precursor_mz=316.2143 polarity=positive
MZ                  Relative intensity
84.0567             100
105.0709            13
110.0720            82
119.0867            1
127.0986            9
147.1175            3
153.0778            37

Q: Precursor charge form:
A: [M+H]+
Q: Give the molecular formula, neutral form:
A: C17H25N5O
Q: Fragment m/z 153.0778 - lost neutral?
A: C11H17N
Q: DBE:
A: 8
Q: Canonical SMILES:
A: CC(NC(=O)NCC(C)(C)c1cccc(C)c1)c1nncn1C
Q: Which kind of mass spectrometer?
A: Bruker timsTOF Pro 2
Q: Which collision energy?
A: 40 eV
Q: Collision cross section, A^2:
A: 172.9
